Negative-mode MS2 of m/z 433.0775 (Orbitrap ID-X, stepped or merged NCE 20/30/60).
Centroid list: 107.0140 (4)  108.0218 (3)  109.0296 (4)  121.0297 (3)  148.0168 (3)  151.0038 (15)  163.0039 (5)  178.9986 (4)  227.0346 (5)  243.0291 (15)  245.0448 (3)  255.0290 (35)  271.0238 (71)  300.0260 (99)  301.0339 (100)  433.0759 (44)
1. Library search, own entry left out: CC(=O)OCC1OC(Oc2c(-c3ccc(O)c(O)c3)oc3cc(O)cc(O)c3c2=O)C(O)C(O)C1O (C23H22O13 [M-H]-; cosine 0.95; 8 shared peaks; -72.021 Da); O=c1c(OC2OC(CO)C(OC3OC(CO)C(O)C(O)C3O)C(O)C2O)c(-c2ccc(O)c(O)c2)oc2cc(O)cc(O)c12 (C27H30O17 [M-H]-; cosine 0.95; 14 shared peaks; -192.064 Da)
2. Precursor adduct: [M-H]-
3. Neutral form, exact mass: 434.0849
4. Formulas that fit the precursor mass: C20H18O11 (-0.3 ppm), C12H21F2N4O7PS (+2.6 ppm), C16H17ClF6N2O3 (+3.7 ppm); 156 CHNOPSFCl formulas within 5 ppm
5. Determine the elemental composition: C20H18O11
6. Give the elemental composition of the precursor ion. C20H17O11-
7. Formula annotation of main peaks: 301.0339 C15H9O7-, 300.0260 C15H8O7-, 271.0238 C14H7O6-
8. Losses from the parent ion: C5H8O4 (an anhydropentose) to 301.0339
9. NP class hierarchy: Shikimates and Phenylpropanoids; Flavonoids
10. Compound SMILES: O=c1c(OC2OC(CO)C(O)C2O)c(-c2ccc(O)c(O)c2)oc2cc(O)cc(O)c12
11. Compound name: Avicularin
12. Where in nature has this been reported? Psidium guajava, Polygonum aviculare, Malus pumila, Malus domestica and 60 more
